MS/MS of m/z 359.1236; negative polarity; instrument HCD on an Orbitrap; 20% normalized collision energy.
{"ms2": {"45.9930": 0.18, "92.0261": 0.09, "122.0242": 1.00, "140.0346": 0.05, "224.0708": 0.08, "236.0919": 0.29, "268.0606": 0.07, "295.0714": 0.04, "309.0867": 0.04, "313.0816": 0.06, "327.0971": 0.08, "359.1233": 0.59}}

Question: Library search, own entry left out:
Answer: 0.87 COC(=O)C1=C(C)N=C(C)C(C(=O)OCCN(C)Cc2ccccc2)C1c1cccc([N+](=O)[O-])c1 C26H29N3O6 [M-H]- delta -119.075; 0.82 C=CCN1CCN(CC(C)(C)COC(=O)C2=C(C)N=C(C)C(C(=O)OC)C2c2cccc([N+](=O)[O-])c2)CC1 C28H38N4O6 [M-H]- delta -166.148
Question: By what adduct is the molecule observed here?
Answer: [M-H]-
Question: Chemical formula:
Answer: C18H20N2O6
Question: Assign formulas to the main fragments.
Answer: 236.0919 C12H14NO4-; 122.0242 C6H4NO2-; 45.9930 NO2-
Question: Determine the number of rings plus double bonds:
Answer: 10
Question: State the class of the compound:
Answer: Hydropyridines
Question: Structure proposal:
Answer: CCOC(=O)C1=C(C)NC(C)=C(C(=O)OC)C1c1cccc([N+](=O)[O-])c1
Question: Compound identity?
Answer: nitrendipine
